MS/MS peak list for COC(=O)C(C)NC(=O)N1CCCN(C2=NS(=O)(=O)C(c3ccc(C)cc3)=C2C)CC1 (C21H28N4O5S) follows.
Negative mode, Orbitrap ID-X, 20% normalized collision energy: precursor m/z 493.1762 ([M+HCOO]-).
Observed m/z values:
44.9976 47 CHO2-
318.1279 100 C16H20N3O2S-
351.1828 4 C20H23N4O2-
447.1725 12 C21H27N4O5S-
